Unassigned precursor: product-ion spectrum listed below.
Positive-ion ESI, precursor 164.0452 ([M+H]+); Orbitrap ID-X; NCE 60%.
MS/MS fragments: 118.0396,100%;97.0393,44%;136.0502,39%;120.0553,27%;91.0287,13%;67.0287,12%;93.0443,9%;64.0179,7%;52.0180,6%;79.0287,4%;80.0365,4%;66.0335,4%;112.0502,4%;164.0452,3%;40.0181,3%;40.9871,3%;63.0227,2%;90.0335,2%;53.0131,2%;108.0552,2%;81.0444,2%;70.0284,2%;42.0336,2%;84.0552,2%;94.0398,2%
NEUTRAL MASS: 163.0382
PRECURSOR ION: C7H6N3O2+
NEUTRAL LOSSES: CO (carbon monoxide) to 136.0502; CO2 (carbon dioxide) to 120.0553; CH2O2 (formic acid (or H2O + CO)) to 118.0396
FORMULA: C7H5N3O2
RDBE: 7
SMILES: O=C(O)c1cnc2nccn2c1
NAME: IMIDAZO[1,2-A]PYRIMIDINE-6-CARBOXYLIC ACID
